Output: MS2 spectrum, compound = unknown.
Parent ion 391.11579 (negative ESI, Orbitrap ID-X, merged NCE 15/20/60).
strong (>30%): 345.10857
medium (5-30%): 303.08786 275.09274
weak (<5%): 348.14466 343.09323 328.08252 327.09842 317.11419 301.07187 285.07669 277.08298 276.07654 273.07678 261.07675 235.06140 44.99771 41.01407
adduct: [M+HCOO]-
precursor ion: C19H15N6O4-
formula: C18H14N6O2
class: Organoheterocyclic compounds / Pteridines and derivatives
groups: phenol; aniline nitrogen; benzene ring; pyrimidine
smiles: Nc1nc(N)c2nc(-c3cccc(O)c3)c(-c3cccc(O)c3)nc2n1
